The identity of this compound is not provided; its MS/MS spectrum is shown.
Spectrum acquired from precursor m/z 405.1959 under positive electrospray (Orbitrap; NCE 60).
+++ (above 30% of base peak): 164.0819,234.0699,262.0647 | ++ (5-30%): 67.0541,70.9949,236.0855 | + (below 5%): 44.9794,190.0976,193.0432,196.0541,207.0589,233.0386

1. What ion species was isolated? [M+H]+
2. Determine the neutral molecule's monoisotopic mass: 404.1882
3. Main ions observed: 262.0647 C12H12N3O2S+; 234.0699 C11H12N3OS+; 67.0541 C5H7+
4. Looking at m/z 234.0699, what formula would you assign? C11H12N3OS+
5. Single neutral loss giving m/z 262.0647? C8H17NO
6. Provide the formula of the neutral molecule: C20H28N4O3S
7. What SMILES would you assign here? Cc1nc(-c2c(C)c(C)nn(C)c2=O)sc1C(=O)NCC(O)C1CCCCC1
